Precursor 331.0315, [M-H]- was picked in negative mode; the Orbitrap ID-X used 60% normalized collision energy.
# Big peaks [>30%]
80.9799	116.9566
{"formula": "C16H13ClN2O2S", "smiles": "Cc1coc(-c2cc(NC(=O)c3ccc(Cl)s3)ccc2C)n1"}
